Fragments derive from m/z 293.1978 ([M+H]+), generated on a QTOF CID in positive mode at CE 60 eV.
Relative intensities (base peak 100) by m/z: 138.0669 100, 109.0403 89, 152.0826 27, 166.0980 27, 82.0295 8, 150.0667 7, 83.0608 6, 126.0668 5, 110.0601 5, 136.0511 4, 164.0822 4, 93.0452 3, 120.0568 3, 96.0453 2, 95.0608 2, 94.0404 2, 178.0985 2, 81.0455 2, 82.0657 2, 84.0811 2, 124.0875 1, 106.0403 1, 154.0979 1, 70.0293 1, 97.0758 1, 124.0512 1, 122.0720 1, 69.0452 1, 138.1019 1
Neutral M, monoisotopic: 292.1899. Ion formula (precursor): C15H25N4O2+. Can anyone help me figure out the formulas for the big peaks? 166.0980 C8H12N3O+, 152.0826 C7H10N3O+, 150.0667 C7H8N3O+, 138.0669 C6H8N3O+, 126.0668 C5H8N3O+, 109.0403 C5H5N2O+, 83.0608 C4H7N2+, 82.0295 C4H4NO+. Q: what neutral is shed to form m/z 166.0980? C7H13NO. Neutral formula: C15H24N4O2. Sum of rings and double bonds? 6. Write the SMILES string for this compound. CCC(C)C(=O)N1CCCN(c2nccc(OC)n2)CC1. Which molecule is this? 1-[4-(4-methoxypyrimidin-2-yl)-1,4-diazepan-1-yl]-2-methylbutan-1-one.
